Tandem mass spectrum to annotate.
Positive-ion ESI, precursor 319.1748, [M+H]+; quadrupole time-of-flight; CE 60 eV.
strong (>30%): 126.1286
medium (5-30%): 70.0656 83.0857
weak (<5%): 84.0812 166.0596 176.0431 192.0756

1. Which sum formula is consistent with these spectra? C14H21F3N4O
2. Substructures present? amide, tertiary amine, pyrrolidine, pyrazole, trifluoromethyl
3. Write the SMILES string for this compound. C1CC(C)N(C(C)C(=O)Nc2ccn(CC(F)(F)F)n2)C1C
